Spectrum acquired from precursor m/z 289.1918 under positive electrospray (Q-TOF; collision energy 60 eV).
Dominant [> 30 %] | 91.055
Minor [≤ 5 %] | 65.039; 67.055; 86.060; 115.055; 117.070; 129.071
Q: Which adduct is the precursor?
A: [M+H]+
Q: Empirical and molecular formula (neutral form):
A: C17H24N2O2
Q: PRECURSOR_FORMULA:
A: C17H25N2O2+
Q: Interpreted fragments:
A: 115.055 C9H7+; 91.055 C7H7+; 86.060 C4H8NO+; 65.039 C5H5+
Q: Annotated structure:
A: CNC(=O)C1CN(CC2(c3ccccc3)CCC2)CCO1
